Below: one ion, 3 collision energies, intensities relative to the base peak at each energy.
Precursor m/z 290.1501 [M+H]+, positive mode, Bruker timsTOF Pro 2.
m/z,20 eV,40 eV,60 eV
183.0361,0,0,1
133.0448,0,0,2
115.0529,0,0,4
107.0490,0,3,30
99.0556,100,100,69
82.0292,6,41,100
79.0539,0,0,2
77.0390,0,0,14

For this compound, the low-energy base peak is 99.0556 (C4H7N2O+) and the high-energy base peak is 82.0292 (C4H4NO+).
formula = C15H19N3O3
smiles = Cc1cc(NC(=O)NC(C)CCc2ccc(O)cc2)on1
name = 1-[4-(4-hydroxyphenyl)butan-2-yl]-3-(3-methyl-1,2-oxazol-5-yl)urea
